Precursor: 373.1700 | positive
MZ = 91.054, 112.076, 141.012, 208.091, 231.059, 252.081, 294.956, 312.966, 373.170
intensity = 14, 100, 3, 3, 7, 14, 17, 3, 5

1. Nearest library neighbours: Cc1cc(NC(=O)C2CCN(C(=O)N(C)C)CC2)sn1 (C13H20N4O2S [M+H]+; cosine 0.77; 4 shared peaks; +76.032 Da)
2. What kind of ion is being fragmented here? [M+H]+
3. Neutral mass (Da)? 372.1620
4. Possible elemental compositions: C11H26ClFN8OS (+1.2 ppm), C19H24N4O2S (+2.0 ppm), C15H29FO7S (+2.5 ppm), C11H29ClN8S2 (-4.8 ppm); 40 CHNOPSFCl formulas within 5 ppm
5. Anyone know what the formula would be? C19H24N4O2S
6. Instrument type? Orbitrap ID-X
7. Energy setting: NCE 20%
